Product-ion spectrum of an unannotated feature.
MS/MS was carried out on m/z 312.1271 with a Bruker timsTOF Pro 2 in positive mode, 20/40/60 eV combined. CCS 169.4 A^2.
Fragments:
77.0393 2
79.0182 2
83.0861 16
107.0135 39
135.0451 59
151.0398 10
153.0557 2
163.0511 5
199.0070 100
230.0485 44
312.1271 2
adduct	[M+H]+
neutral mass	311.1191
precursor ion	C15H22NO4S+
fragments	230.0485 C9H12NO4S+; 199.0070 C8H7O4S+; 135.0451 C8H7O2+; 107.0135 C6H3O2+; 83.0861 C6H11+
diagnostic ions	77.0393 = phenyl
formula	C15H21NO4S
rdbe	6
groups	sulfonamide, benzene ring
smiles	CN(C1CC(C)(C)C1)S(=O)(=O)c1ccc2c(c1)OCCO2
